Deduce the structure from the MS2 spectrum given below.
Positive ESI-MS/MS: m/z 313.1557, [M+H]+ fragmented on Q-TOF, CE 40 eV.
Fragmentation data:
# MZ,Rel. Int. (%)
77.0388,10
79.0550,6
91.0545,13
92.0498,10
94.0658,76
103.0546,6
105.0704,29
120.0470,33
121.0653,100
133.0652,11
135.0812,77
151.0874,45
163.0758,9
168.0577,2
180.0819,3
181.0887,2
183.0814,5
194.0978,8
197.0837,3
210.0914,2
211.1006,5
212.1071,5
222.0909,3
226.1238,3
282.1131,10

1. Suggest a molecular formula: C18H20N2O3
2. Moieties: amide; methoxy; benzene ring
3. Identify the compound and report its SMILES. CNC(=O)c1cccc(NC(=O)CCc2cccc(OC)c2)c1
